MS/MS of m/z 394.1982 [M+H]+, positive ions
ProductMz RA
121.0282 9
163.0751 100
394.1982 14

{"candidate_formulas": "C16H28FN3O7 (-0.5 ppm), C20H23N7O2 (-1.0 ppm), C19H27F4NO3 (-4.5 ppm); 41 CHNOPSFCl formulas within 5 ppm", "formula": "C20H23N7O2", "fragments": "163.0751 C10H11O2+, 121.0282 C7H5O2+", "smiles": "CC(C)Oc1ccc(C(=O)N2CCN(c3ccc(-n4cncn4)nn3)CC2)cc1", "instrument": "Orbitrap ID-X", "collision_energy": "NCE 15"}
